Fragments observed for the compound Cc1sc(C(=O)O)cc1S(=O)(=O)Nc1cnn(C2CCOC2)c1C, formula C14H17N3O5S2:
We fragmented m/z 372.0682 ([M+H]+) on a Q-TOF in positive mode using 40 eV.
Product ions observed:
m (5–30 %): m/z 71.0499 [C4H7O+], 95.0609 [C5H7N2+], 97.0636, 98.0711 [C4H8N3+], 108.0558 [C5H6N3+], 110.0708 [C5H8N3+], 138.0651 [C6H8N3O+], 148.0871 [C8H10N3+], 166.0974 [C8H12N3O+], 302.0261 [C10H12N3O4S2+]
s (> 30 %): m/z 96.0562 [C4H6N3+], 136.0870 [C7H10N3+], 137.0952, 167.1054, 188.9676 [C6H5O3S2+], 284.0161 [C10H10N3O3S2+]
